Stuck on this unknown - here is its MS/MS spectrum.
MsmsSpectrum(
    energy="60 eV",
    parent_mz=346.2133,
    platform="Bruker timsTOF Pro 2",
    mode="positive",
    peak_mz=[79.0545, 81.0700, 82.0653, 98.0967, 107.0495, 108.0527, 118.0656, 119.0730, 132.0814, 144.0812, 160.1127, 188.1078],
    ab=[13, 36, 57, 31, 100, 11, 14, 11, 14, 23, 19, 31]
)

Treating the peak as [M+H]+ leaves a neutral of 346.2133 - 1.0073 = 345.2060 Da.
Accurate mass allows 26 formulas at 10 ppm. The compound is C19H27N3O3 (+2.3 ppm, 8 rings plus double bonds).
Proposed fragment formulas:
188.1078 C12H14NO+, loss of C7H14N2O2
160.1127 C11H14N+, loss of C8H14N2O3
144.0812 C10H10N+, loss of C9H18N2O3
132.0814 C9H10N+, loss of C10H18N2O3
118.0656 C8H8N+, loss of C11H20N2O3
107.0495 C7H7O+, loss of C12H21N3O2
98.0967 C6H12N+, loss of C13H16N2O3
82.0653 C5H8N+, loss of C14H20N2O3
81.0700 C6H9+, loss of C13H19N3O3
The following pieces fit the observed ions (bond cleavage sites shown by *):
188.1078 *Cc1ccc(N2CCCCC2=O)cc1
98.0967 *NC1CCCCC1*
81.0700 *C1CCCCC1*
Candidate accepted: O=C(NCc1ccc(N2CCCCC2=O)cc1)NC1CCCCC1O, C19H27N3O3.
